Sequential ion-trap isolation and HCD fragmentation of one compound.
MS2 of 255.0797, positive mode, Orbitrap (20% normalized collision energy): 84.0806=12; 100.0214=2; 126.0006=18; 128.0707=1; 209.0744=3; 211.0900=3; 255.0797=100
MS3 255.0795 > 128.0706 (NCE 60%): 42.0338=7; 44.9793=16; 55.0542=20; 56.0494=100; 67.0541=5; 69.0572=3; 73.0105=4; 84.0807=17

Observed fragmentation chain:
C11H15N2O3S+ -(C5H5NOS)-> C6H10NO2+
{"adduct": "[M+H]+", "formula": "C11H14N2O3S", "smiles": "Cc1ncsc1C(=O)N1CCCCC1C(=O)O"}
